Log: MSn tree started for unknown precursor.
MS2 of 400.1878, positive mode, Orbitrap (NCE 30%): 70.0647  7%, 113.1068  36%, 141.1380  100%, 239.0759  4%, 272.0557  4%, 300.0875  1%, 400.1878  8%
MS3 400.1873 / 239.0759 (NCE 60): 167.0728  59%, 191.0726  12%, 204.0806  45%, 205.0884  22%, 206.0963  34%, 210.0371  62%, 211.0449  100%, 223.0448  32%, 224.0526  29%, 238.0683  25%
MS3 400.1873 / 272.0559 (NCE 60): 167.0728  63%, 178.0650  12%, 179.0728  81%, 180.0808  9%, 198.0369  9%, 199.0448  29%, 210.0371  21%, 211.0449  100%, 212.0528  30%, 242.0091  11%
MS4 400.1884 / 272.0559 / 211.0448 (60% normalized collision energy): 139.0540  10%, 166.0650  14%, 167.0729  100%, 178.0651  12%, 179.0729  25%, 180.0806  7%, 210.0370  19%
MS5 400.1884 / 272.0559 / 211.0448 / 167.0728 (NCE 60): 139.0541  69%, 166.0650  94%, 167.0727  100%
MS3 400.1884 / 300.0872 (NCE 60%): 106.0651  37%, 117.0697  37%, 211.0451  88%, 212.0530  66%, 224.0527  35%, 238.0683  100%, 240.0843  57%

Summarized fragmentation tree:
C22H30N3S2+, minus C7H17N2S gives C15H13NS+
C22H30N3S2+, minus C7H16N2 gives C15H14NS2+, minus C2H5S gives C13H9NS+, minus CS gives C12H9N+
C22H30N3S2+, minus C5H12N2 gives C17H18NS2+
adduct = [M+H]+
formula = C22H29N3S2
smiles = CCSc1ccc2c(c1)N(CCCN1CCN(C)CC1)c1ccccc1S2
name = thiethylperazine
